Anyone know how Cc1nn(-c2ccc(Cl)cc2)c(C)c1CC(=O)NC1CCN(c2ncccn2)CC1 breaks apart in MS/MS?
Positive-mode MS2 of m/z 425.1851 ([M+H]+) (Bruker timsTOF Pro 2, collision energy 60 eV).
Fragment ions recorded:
# Ion m/z|relative abundance
108.0567|853
134.0724|624
143.0742|266
162.1038|247
178.0430|336
183.0923|116
219.0691|999
